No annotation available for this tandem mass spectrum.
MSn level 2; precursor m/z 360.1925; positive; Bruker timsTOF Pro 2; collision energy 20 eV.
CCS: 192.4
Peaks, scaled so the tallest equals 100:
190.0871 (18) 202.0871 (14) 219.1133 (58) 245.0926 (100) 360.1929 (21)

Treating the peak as [M+H]+ leaves a neutral of 360.1925 - 1.0073 = 359.1852 Da.
With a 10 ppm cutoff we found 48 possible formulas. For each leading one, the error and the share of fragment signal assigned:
C10H27FN7O4P +1.7 ppm, 100%
C19H25N3O4 +2.0 ppm, 100%
C17H22FN7O -4.9 ppm, 100%
C10H24F3N9S +6.9 ppm, 100%
Fragment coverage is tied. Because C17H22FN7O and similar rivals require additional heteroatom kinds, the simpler C19H25N3O4 is chosen (+2.0 ppm; RDBE 9).
Fragment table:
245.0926 C13H13N2O3+, loss of C6H13NO
219.1133 C12H15N2O2+, loss of C7H11NO2
202.0871 C12H12NO2+, loss of C7H14N2O2
190.0871 C11H12NO2+, loss of C8H14N2O2
Taken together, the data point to COc1ccc(-c2nc(CCNC(=O)NC3CCC(O)CC3)co2)cc1 (C19H25N3O4).
FYI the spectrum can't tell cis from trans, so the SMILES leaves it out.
